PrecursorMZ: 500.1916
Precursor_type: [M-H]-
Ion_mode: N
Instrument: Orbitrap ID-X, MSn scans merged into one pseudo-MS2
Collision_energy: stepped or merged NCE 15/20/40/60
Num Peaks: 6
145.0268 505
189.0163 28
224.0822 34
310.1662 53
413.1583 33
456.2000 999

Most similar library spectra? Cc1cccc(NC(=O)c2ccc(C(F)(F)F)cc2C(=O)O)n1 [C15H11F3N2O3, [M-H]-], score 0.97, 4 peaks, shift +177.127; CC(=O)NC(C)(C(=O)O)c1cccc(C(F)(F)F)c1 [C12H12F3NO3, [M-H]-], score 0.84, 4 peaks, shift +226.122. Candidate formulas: C19H34ClF2N5O4S (+0.1 ppm), C25H26F3N5O3 (+0.2 ppm), C27H32FNO5S (+0.7 ppm), C20H35ClF6NO2P (-1.9 ppm); 138 CHNOPSFCl formulas within 5 ppm. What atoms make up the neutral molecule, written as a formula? C25H26F3N5O3. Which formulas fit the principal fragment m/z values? 456.2000 C24H25F3N5O-, 310.1662 C17H20N5O-, 145.0268 C7H4F3-. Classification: Benzene and substituted derivatives / Anilides. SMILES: CN(C)c1nc(Cc2ccc(NC(=O)c3ccc(C(F)(F)F)cc3)cc2)nc(N(C)C)c1CC(=O)O.
